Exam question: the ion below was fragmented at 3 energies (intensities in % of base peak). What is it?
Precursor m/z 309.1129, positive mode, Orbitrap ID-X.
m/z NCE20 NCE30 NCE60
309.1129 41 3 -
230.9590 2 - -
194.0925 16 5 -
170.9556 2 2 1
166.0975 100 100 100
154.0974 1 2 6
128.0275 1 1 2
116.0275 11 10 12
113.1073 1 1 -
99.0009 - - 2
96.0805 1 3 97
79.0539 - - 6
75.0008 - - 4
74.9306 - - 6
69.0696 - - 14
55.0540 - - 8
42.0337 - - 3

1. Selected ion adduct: [M+H]+
2. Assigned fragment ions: 194.0925 C9H12N3O2+, 166.0975 C8H12N3O+, 116.0275 C3H6N3S+, 69.0696 C5H9+
3. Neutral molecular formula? C12H16N6O2S
4. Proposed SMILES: Cc1nnc(NC(=O)Cn2nc3n(c2=O)CCCCC3)s1
